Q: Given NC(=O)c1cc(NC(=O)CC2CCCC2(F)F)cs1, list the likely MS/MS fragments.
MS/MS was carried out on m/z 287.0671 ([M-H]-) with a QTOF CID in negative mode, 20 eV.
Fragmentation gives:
strong (>30%): 267.0610 [C12H12FN2O2S-]
medium (5-30%): 204.0491 [C11H10NOS-] 247.0550 [C12H11N2O2S-] 287.0669 [C12H13F2N2O2S-]
weak (<5%): 125.0409 [C7H6FO-] 141.0133 [C5H5N2OS-] 166.9923 [C6H3N2O2S-]
CCS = 166.2
